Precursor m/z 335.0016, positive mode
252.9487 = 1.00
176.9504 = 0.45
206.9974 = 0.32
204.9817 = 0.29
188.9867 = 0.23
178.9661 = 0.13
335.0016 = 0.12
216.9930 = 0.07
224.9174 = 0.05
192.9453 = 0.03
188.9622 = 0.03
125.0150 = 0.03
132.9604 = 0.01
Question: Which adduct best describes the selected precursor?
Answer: [M+H]+
Question: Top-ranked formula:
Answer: C12H12Cl2N2O3S
Question: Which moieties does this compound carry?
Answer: benzene ring; imidazole; aryl chloride
Question: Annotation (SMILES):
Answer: CCOc1cc(Cl)c(S(=O)(=O)n2ccnc2C)cc1Cl
Question: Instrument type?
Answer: Orbitrap ID-X
Question: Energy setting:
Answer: NCE 30%
